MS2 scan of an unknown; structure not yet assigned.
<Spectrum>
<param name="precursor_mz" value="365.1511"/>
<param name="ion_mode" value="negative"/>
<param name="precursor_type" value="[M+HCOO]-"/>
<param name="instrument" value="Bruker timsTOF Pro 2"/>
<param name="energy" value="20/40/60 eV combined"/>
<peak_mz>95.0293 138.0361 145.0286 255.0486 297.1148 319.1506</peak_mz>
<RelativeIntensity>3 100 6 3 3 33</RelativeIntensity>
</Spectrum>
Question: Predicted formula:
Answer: C17H21FN2O3
Question: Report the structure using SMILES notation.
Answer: O=C(NCCC(=O)N1CCOCC12CCC2)c1ccc(F)cc1
